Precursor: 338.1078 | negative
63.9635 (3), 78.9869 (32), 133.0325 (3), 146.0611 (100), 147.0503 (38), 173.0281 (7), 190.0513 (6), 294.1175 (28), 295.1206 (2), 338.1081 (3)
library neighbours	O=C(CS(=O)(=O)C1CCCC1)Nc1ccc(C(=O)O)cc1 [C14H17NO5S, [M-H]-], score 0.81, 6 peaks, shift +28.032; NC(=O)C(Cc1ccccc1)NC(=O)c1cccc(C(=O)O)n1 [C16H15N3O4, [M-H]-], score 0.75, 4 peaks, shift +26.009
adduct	[M-H]-
formula	C16H21NO5S
fragments	294.1175 C15H20NO3S-, 173.0281 C7H9O3S-, 147.0503 C6H11O2S-, 146.0611 C9H8NO-, 78.9869 CH3O2S-
neutral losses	CO2 (carbon dioxide) to 294.1175
smiles	CC(C(=O)O)c1cccc(NC(=O)CS(=O)(=O)C2CCCC2)c1
instrument	Bruker timsTOF Pro 2
collision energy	20/40/60 eV combined
ccs	182.2
